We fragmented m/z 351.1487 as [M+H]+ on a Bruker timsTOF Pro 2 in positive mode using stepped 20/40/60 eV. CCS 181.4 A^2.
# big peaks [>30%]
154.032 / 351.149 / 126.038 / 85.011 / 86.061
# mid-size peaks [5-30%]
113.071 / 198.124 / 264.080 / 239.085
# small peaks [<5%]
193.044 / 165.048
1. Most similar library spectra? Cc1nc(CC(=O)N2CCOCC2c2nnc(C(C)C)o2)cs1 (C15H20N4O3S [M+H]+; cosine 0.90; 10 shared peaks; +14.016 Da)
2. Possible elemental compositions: C16H22N4O3S (+0.5 ppm), C15H24ClF5O (-6.2 ppm), C14H27ClF3O2P (+7.1 ppm), C13H23ClF4N2O2 (+8.6 ppm); 71 CHNOPSFCl formulas within 10 ppm
3. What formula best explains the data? C16H22N4O3S
4. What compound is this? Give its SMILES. Cc1nc(CC(=O)N2CCOCC2c2nnc(C(C)C)o2)c(C)s1
5. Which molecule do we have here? 2-(2,5-dimethyl-1,3-thiazol-4-yl)-1-{3-[5-(propan-2-yl)-1,3,4-oxadiazol-2-yl]morpholin-4-yl}ethan-1-one
